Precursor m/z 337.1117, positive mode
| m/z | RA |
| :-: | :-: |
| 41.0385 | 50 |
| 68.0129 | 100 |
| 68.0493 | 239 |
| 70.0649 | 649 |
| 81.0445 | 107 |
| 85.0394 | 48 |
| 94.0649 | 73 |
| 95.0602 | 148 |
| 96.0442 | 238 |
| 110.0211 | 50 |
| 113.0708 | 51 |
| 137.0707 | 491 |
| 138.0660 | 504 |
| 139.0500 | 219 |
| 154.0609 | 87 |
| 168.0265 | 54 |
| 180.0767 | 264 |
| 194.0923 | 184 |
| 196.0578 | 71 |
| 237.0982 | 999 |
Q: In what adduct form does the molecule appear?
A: [M+H]+
Q: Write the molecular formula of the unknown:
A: C12H15F3N4O4
Q: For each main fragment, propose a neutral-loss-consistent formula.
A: 237.0982 C10H13N4O3+, 180.0767 C8H10N3O2+, 138.0660 C6H8N3O+, 70.0649 C4H8N+, 68.0493 C4H6N+
Q: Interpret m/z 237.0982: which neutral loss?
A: C2H3F3O
Q: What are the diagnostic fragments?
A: 70.0649 = pyrrolinium (proline/pyrrolidine immonium)
Q: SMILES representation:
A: Cn1c(=O)cc(N2CCC(NC(=O)OCC(F)(F)F)C2)[nH]c1=O
Q: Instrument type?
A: Orbitrap ID-X
Q: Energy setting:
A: NCE 60
